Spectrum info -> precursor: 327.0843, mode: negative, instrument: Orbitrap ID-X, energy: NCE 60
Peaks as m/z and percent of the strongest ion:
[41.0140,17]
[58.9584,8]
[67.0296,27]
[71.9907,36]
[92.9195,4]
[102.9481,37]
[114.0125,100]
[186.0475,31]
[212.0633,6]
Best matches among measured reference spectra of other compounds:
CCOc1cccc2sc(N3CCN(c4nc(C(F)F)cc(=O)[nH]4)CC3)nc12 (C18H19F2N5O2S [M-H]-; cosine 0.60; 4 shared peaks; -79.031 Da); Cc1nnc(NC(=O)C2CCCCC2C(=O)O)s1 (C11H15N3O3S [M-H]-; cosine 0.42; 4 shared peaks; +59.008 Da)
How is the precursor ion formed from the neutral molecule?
[M-H]-
Give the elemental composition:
C12H14F2N6OS
Major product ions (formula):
114.0125 C3H4N3S-; 67.0296 C3H3N2-
The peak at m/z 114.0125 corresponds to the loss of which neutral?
C9H9F2N3O
Q: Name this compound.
6-(difluoromethyl)-2-[4-(3-methyl-1,2,4-thiadiazol-5-yl)piperazin-1-yl]-3,4-dihydropyrimidin-4-one
Structural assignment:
Cc1nsc(N2CCN(c3nc(C(F)F)cc(=O)[nH]3)CC2)n1
